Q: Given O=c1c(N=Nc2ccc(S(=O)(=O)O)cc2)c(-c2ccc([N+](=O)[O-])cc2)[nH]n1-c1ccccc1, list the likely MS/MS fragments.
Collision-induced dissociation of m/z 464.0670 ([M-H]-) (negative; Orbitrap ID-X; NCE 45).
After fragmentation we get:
171.000 100
384.109 25
117.046 6
464.066 6
155.989 5
265.072 4
107.038 4
356.104 3
